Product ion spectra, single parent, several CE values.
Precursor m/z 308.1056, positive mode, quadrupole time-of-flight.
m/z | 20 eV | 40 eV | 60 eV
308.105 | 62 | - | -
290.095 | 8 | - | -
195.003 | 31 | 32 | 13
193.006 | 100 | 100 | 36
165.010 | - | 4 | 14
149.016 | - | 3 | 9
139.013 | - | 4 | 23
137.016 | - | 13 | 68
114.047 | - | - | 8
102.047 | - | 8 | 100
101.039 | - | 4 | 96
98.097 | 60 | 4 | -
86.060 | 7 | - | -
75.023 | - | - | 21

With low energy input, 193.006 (C10H6ClO2+) is the prominent product ion; with high energy input, 102.047 (C8H6+) is.
- Ionized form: [M+H]+
- Which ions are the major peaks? 193.006 C10H6ClO2+, 165.010 C9H6ClO+, 137.016 C8H6Cl+, 102.047 C8H6+, 101.039 C8H5+, 98.097 C6H12N+
- Proposed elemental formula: C16H18ClNO3
- Connectivity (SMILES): c12cccc(Cl)c1oc(C(=O)N1CC(C)OC(C)C1)c2C
- What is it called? 4-(7-chloro-3-methyl-1-benzofuran-2-carbonyl)-2,6-dimethylmorpholine
